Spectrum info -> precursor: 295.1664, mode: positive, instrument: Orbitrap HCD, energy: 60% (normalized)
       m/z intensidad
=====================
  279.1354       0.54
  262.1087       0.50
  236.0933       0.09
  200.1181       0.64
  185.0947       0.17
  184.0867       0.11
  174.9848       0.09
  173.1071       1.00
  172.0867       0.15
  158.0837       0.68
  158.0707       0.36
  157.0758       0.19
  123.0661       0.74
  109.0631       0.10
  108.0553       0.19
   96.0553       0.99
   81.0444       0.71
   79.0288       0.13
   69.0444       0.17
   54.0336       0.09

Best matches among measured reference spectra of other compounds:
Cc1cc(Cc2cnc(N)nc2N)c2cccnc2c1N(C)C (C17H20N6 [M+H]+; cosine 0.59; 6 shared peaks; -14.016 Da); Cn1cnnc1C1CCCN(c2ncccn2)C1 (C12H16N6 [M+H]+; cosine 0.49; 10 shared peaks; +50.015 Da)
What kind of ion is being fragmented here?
[M+H]+
What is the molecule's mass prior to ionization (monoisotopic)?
294.1593
Which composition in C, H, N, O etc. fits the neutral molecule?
C16H18N6
How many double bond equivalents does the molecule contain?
11
Structure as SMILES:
CC(C)c1ccc2ncnc(NCc3nccc(N)n3)c2c1
